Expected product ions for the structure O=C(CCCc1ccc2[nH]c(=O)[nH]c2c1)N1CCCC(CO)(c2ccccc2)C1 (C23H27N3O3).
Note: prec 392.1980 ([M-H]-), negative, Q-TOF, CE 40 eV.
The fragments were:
131.0868 24 C10H11-
146.0492 6 C8H6N2O-
147.0561 7 C8H7N2O-
159.0568 24 C9H7N2O-
173.0717 4 C10H9N2O-
218.0935 100 C11H12N3O2-
230.0940 34 C12H12N3O2-
362.1881 97 C22H24N3O2-
